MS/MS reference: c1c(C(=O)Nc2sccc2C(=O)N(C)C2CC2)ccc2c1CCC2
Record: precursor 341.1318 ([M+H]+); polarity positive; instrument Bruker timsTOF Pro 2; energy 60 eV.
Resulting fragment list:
91.055	19
115.055	53
117.070	73
145.065	100
